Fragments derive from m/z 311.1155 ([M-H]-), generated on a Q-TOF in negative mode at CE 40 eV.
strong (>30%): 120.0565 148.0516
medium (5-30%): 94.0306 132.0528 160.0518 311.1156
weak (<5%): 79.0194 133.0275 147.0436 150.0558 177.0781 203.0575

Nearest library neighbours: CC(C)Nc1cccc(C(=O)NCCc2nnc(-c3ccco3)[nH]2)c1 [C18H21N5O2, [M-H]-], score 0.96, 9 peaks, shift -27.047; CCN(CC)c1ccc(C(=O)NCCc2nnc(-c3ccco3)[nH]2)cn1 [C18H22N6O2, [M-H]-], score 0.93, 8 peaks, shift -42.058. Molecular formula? C16H16N4O3. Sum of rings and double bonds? 11. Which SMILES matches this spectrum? O=C(NCCc1nnc(-c2ccco2)[nH]1)c1cccc(CO)c1.
